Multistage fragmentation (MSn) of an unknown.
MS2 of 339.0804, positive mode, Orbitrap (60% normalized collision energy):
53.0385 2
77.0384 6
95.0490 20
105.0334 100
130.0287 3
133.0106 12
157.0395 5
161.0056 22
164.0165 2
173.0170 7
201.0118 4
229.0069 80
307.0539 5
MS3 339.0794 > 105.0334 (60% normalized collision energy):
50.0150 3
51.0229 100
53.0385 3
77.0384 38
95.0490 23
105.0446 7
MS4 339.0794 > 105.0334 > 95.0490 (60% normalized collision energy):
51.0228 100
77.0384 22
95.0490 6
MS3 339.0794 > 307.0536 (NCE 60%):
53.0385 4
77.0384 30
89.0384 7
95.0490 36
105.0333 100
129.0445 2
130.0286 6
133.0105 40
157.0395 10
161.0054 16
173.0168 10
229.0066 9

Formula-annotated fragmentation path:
C18H15N2O3S+ -(C11H10N2O2S)-> C7H5O+
C18H15N2O3S+ -(CH4O)-> C17H11N2O2S+
- Which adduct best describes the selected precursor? [M+H]+
- Elemental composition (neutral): C18H14N2O3S
- In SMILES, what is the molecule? COC(=O)Nc1nc(-c2ccccc2)c(C(=O)c2ccccc2)s1
